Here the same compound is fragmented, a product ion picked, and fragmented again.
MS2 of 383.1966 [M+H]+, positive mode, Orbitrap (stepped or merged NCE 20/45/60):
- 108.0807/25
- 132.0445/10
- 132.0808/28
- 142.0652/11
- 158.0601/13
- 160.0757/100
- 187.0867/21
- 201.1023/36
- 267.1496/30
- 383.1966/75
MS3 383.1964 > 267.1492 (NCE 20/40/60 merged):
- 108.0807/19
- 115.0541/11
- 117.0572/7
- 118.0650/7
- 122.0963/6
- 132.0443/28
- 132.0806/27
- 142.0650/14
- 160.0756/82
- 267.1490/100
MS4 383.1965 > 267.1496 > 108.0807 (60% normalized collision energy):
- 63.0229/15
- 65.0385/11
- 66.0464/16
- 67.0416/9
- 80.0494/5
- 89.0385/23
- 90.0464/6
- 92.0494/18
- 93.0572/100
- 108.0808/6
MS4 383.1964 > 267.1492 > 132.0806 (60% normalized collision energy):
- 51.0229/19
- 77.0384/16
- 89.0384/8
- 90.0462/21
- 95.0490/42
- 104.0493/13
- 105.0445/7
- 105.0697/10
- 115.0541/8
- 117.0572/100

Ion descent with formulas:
C22H27N2O4+ -(C5H8O3)-> C17H19N2O+ -(C10H9NO)-> C7H10N+
C22H27N2O4+ -(C5H8O3)-> C17H19N2O+ -(C8H9NO)-> C9H10N+
{"formula": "C22H26N2O4", "class": "Organoheterocyclic compounds > Indolizidines", "smiles": "C=CC1CN2CCC3(C(=O)Nc4ccccc43)C2CC1C(=COC)C(=O)OC", "main_family": "Rubiaceae"}
